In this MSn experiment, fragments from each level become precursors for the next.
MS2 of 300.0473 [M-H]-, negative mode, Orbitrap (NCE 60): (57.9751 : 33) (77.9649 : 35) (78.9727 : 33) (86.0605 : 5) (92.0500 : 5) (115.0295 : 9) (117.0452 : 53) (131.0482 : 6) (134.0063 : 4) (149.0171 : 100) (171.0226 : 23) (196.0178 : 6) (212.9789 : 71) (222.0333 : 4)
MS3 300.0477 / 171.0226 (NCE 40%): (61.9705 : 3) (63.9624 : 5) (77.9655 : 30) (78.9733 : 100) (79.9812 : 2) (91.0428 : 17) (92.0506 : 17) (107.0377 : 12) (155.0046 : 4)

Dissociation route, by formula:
C11H14N3O3S2-, minus C5H7NOS gives C6H7N2O2S-
Formula: C11H15N3O3S2
Smiles: c1(S(N)(=O)=O)ccc(NC(=S)N2CCOCC2)cc1
